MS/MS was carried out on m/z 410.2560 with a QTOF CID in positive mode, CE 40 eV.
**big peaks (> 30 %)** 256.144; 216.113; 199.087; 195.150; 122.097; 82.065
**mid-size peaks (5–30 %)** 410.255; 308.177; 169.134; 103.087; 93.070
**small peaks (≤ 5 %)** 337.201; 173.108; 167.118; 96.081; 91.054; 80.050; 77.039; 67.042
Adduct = [M+H]+
Formula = C23H31N5O2
Smiles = Cc1cc(C)n(-c2ccc(C(=O)NC3CC4CCC(C3)N4CC(=O)N(C)C)cc2)n1
